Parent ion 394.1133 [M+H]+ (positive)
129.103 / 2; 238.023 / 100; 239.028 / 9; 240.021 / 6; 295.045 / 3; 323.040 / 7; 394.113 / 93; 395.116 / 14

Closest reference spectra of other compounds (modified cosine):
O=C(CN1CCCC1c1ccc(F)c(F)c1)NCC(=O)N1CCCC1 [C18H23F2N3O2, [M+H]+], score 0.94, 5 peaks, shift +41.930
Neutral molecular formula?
C18H24BrN3O2
Product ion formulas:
323.040 C14H16BrN2O2+, 295.045 C13H16BrN2O+, 238.023 C11H13BrN+
What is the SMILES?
O=C(CN1CCCC1c1cccc(Br)c1)NCC(=O)N1CCCC1
Instrument:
Bruker timsTOF Pro 2
Which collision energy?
20 eV
CCS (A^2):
184.0
